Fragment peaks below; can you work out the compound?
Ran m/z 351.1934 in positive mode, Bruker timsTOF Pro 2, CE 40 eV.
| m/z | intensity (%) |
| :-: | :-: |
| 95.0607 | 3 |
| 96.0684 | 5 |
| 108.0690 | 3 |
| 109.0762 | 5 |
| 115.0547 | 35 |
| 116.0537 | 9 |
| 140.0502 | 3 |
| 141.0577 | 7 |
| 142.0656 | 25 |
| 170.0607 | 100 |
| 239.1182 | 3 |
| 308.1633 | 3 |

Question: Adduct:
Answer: [M+H]+
Question: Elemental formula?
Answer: C19H22N6O
Question: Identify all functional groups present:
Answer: amide, tertiary amine, nitrile, benzene ring, pyrrolidine
Question: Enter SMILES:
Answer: CN(C)C1CN(C(=O)c2ccc(C3(C#N)CC3)cc2)CC1n1ccnn1
